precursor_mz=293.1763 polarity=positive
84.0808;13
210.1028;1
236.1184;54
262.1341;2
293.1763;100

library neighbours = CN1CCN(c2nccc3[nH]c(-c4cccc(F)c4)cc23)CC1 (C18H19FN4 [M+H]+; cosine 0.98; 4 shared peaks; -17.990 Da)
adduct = [M+H]+
formula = C18H20N4
precursor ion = C18H21N4+
fragments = 236.1184 C15H14N3+; 84.0808 C5H10N+
smiles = CN1CCN(C2=Nc3ccccc3Nc3ccccc32)CC1
name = Deschloroclozapine
instrument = Orbitrap ID-X
collision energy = NCE 20
